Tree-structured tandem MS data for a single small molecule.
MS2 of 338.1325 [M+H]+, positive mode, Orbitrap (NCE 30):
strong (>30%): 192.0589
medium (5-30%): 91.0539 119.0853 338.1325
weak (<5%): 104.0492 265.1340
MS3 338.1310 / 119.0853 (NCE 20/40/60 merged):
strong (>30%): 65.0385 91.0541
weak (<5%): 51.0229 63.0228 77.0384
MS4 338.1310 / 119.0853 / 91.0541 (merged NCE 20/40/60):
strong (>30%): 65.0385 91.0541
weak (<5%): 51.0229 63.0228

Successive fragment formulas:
C19H20N3OS+, minus C10H9N3OS gives C9H11+, minus C2H4 gives C7H7+
{"formula": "C19H19N3OS", "smiles": "CCC(C(=O)N(C)c1nnc(-c2ccccc2)s1)c1ccccc1"}
